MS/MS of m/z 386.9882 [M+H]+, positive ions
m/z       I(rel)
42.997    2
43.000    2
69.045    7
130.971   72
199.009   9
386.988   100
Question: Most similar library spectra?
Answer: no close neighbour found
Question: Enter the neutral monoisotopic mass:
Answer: 385.9814
Question: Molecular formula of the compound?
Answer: C16H13Cl3N2OS
Question: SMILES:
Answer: Clc1ccc(C(Cn2ccnc2)OCc2ccsc2Cl)c(Cl)c1
Question: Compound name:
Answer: Tioconazole
Question: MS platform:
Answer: Orbitrap ID-X
Question: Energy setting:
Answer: NCE 20
